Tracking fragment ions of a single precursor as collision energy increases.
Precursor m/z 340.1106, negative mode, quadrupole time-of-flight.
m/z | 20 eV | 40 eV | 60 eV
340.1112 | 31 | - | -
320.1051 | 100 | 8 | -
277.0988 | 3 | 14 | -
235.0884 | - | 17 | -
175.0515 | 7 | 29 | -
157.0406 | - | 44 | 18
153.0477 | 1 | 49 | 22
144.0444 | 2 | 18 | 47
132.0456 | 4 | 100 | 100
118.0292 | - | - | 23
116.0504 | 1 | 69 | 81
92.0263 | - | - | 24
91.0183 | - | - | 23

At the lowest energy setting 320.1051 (C18H14N3O3-) is the base peak; at the highest, 132.0456 (C8H6NO-) is.
- What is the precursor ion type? [M-H]-
- Fragmentation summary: 320.1051 C18H14N3O3-; 277.0988 C17H13N2O2-; 175.0515 C9H7N2O2-; 157.0406 C9H5N2O-; 153.0477 C7H6FN2O-; 132.0456 C8H6NO-; 116.0504 C8H6N-
- What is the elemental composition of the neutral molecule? C18H16FN3O3
- Annotated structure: CC(=O)Nc1cc(C(=O)N2c3ccccc3CC2C(N)=O)ccc1F
